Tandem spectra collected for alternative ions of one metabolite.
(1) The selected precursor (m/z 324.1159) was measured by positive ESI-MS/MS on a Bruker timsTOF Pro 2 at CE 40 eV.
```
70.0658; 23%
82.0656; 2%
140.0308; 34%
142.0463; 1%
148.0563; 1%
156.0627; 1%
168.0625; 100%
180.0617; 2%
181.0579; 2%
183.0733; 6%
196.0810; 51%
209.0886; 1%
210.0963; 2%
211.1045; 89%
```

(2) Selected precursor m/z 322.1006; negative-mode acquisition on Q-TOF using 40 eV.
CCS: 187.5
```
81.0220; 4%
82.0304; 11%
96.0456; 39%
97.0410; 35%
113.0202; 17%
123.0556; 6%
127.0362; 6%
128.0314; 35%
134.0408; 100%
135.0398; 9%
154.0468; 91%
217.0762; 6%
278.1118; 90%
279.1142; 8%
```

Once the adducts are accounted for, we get 323.1086 from 324.1159 as [M+H]+, 323.1079 from 322.1006 as [M-H]-.
formula	C15H15F2N3O3
fragments	from the [M+H]+ precursor, 211.1045 C11H13F2N2+, 196.0810 C10H10F2N2+, 168.0625 C9H8F2N+, 140.0308 C7H4F2N+, 70.0658 C4H8N+
smiles	O=C(O)c1coc(CN2CCN(c3cc(F)ccc3F)CC2)n1
